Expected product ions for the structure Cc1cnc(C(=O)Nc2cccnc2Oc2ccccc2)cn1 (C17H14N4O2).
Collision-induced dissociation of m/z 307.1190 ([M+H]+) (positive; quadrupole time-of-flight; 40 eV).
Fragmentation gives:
66.034 = 9 = C4H4N+
93.045 = 100 = C5H5N2+
115.054 = 6
121.040 = 5 = C6H5N2O+
157.076 = 5 = C10H9N2+
213.069 = 17
261.114 = 4 = C16H13N4+
289.109 = 14 = C17H13N4O+
Ion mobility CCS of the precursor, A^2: 174.8
